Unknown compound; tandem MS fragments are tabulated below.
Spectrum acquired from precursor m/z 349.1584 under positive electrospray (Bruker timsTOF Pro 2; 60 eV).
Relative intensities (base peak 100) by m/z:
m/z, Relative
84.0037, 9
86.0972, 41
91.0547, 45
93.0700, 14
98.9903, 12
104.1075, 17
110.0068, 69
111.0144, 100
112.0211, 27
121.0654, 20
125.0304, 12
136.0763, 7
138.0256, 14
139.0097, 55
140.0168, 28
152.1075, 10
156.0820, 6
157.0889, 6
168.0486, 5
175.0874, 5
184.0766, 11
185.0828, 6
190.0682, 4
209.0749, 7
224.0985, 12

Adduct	[M+H]+
Neutral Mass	348.1508
Precursor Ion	C18H25N2O3S+
Fragments	139.0097 C6H5NOS+; 121.0654 C8H9O+; 111.0144 C5H5NS+; 110.0068 C5H4NS+; 104.1075 C5H14NO+; 93.0700 C7H9+; 91.0547 C7H7+; 86.0972 C5H12N+
Formula	C18H24N2O3S
Rdbe	8
Groups	amide, alcohol, benzene ring, thiazole
Smiles	CCN(C(=O)Cc1csc(COc2ccc(C)cc2)n1)C(C)CO
